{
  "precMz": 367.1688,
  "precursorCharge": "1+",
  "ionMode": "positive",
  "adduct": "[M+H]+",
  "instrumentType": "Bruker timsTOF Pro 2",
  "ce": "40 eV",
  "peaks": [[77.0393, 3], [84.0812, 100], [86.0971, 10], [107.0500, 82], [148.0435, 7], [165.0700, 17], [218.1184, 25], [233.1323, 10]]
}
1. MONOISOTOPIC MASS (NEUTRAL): 366.1613
2. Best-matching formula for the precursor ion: C18H27N2O4S+
3. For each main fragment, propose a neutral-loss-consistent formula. 218.1184 C13H16NO2+; 148.0435 C5H10NO2S+; 107.0500 C7H7O+; 86.0971 C5H12N+; 84.0812 C5H10N+
4. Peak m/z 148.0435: C5H10NO2S+
5. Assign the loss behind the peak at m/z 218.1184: C5H11NO2S
6. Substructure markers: 107.0500 = hydroxybenzyl, 84.0812 = tetrahydropyridinium (piperidine type), 77.0393 = phenyl
7. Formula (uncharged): C18H26N2O4S
8. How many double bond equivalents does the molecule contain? 7
9. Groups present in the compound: amide; phenol; sulfonamide; benzene ring; piperidine
10. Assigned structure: O=C(Cc1ccc(O)cc1)N1CCCC(S(=O)(=O)NC2CCCC2)C1
